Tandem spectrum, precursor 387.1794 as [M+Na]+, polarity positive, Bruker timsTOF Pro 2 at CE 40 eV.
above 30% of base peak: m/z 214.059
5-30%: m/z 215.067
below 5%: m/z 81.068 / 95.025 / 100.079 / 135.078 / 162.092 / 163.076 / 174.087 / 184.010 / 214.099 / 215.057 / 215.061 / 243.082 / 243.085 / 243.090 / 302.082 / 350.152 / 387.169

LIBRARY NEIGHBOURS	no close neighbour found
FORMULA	C21H24N4O2
FRAGMENTS	243.085 C10H12N4NaO2+; 215.067 C9H10N3NaO2+; 214.059 C9H9N3NaO2+
SMILES	CN(C)C(=O)c1cc(NC(=O)N2CC3(CCC3)C2c2ccccc2)ccn1
NAME	N-[2-(dimethylcarbamoyl)pyridin-4-yl]-1-phenyl-2-azaspiro[3.3]heptane-2-carboxamide
